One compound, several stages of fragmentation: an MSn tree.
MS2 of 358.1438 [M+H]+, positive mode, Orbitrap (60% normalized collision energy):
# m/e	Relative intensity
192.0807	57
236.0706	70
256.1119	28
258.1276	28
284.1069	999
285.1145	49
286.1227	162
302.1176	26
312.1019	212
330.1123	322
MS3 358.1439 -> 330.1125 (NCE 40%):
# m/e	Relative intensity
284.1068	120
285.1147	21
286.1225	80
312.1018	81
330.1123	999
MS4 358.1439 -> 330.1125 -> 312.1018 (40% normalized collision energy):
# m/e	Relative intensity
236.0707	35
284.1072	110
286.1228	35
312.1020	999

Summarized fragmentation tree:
C23H20NO3+ -(C2H4)-> C21H16NO3+ -(H2O)-> C21H14NO2+
{"formula": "C23H19NO3", "smiles": "CCOC(=O)Cc1cc(-c2ccccc2O)nc2ccc3ccccc3c12"}
